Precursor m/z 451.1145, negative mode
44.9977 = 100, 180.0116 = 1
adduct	[M+HCOO]-
formula	C20H20F2N2O3S
smiles	Cc1noc(C)c1CNC(c1cccc(S(C)(=O)=O)c1)c1cc(F)ccc1F
instrument	Orbitrap ID-X
collision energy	NCE 15/20/60 merged
